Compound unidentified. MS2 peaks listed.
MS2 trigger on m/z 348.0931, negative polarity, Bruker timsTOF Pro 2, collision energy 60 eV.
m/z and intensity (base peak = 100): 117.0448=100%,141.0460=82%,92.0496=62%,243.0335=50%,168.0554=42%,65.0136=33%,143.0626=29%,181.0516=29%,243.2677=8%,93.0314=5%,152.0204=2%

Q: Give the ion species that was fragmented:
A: [M-H]-
Q: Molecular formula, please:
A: C18H15N5OS
Q: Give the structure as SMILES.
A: O=c1[nH]c(SCCc2cccnc2)nc2c1cnn2-c1ccccc1
